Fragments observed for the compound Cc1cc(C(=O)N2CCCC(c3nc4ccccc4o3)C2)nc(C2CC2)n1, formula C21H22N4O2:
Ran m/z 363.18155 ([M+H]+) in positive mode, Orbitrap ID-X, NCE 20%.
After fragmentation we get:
strong (>30%): 363.18135 [C21H23N4O2+] 186.09131 [C12H12NO+]
medium (5-30%): 178.09752 [C9H12N3O+] 94.06503 [C6H8N+]
weak (<5%): 270.12421
